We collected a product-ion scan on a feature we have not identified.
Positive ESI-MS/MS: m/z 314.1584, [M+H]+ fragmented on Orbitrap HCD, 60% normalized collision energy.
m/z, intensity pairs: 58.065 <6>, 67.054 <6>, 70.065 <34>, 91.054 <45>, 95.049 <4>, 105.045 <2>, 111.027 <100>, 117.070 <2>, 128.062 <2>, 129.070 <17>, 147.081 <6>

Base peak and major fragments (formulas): 111.027 C6H7S+; 91.054 C7H7+; 70.065 C4H8N+. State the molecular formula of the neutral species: C19H23NOS. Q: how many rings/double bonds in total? 9. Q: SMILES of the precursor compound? O=C(CCCc1ccccc1)N(CCc1cccs1)C1CC1.
